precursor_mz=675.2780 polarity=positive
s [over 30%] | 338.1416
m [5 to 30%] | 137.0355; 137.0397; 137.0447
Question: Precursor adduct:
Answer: [2M+H]+
Question: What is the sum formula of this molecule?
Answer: C18H16FN5O
Question: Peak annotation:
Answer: 338.1416 C18H17FN5O+; 137.0397 C8H6FO+
Question: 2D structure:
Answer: N1(C(=O)c2ccc(F)c(C)c2)CCn2c(nnc2-c2cccnc2)C1
Question: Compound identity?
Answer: 3-[7-(4-fluoro-3-methylbenzoyl)-5H,6H,7H,8H-[1,2,4]triazolo[4,3-a]pyrazin-3-yl]pyridine
Question: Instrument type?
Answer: Bruker timsTOF Pro 2
Question: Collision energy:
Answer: 20/40/60 eV combined
Question: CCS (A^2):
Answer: 262.8
